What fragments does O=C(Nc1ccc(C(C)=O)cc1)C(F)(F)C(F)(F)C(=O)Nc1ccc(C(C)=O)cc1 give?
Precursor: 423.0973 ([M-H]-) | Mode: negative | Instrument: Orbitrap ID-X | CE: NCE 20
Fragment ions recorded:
134.060 1.00,
262.048 0.45,
423.095 0.31 = C20H15F4N2O4-,
160.039 0.09,
242.042 0.04,
288.027 0.03
